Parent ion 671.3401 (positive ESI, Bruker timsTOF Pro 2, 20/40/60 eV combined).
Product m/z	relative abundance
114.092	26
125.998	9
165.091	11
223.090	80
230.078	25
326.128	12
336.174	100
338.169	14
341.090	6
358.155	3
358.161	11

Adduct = [2M+H]+
Formula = C17H25N3O2S
Fragments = 336.174 C17H26N3O2S+, 223.090 C11H15N2OS+, 114.092 C6H12NO+
Rdbe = 7
Groups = amide
Smiles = C(C)(=O)N(C1CCC1)C1CCCN(C(=O)c2csnc2C)CC1
